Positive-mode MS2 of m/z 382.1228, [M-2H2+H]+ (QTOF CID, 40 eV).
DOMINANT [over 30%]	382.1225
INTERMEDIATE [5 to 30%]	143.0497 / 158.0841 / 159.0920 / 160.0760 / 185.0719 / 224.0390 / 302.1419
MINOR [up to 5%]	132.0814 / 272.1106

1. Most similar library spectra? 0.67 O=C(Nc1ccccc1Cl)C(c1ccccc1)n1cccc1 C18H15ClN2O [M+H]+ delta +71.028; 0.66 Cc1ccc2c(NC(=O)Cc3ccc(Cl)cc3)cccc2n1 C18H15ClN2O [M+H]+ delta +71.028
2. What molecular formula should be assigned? C20H23N3O3S
3. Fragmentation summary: 224.0390 C10H10NO3S+, 160.0760 C10H10NO+, 159.0920 C10H11N2+
4. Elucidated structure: CN1Cc2ccccc2C(NC(=O)c2cc3c(c(S(N)(=O)=O)c2)CCC3)C1
